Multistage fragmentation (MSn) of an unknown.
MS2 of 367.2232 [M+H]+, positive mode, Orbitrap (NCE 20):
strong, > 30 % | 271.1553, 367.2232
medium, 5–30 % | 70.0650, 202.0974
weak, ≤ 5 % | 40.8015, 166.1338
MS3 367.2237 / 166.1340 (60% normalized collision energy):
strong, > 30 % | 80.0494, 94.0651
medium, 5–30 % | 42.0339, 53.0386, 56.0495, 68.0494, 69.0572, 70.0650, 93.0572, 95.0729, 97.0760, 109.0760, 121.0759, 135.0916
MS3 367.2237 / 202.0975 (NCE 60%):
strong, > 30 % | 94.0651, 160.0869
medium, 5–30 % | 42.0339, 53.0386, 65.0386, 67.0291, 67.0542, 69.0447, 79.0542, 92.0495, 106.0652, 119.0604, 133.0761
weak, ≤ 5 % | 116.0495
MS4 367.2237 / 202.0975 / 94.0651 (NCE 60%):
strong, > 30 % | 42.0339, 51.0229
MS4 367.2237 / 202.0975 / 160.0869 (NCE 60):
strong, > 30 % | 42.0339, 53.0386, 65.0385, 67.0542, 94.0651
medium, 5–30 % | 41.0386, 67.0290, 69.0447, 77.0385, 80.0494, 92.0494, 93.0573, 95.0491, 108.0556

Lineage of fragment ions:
C20H27N6O+, minus C11H11N3O gives C9H16N3+
C20H27N6O+, minus C9H15N3 gives C11H12N3O+, minus C5H4N2O gives C6H8N+
C20H27N6O+, minus C9H15N3 gives C11H12N3O+, minus C2H2O gives C9H10N3+
Deduce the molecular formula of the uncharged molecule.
C20H26N6O
Can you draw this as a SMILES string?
Cc1nc2ccnn2c(C)c1CCC(=O)N1CCCC1c1c(C)n[nH]c1C
